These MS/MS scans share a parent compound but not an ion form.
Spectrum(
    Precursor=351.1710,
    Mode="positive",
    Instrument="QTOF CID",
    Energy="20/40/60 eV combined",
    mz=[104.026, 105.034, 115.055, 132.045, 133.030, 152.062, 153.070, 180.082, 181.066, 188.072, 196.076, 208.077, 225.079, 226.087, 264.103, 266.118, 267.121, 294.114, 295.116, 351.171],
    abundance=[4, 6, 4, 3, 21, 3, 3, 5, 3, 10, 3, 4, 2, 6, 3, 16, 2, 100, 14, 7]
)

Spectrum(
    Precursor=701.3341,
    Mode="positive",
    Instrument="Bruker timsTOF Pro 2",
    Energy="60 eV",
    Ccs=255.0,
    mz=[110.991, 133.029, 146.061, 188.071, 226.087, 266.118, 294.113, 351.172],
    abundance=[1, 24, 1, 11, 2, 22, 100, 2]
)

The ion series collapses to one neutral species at 350.1637 from 351.1710 as [M+H]+, 350.1634 from 701.3341 as [2M+H]+.
Composition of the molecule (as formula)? C21H22N2O3. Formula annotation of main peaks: from the [M+H]+ precursor, 294.114 C18H16NO3+; 266.118 C17H16NO2+; 226.087 C14H12NO2+; 188.072 C11H10NO2+; 133.030 C8H5O2+. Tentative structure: O=C(c1cccc(C(=O)NC2CC2)c1)N1CC(C)Oc2ccc(C)cc21.
